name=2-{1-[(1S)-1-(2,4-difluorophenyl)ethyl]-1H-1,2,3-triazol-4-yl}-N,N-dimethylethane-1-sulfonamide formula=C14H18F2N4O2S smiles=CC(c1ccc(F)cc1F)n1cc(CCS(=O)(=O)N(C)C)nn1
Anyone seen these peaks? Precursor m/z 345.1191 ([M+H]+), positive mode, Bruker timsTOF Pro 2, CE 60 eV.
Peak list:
peak_mz;rel. int. %;ion
101.0393;100;
121.0459;75;
141.0521;53;C8H7F2+
129.0453;12;
75.0239;11;
95.0301;6;
115.0361;4;C6H5F2+
91.0550;4;
96.0565;3;
160.0182;3;
74.0159;3;
139.0362;3;C8H5F2+
Collision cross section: 177.3
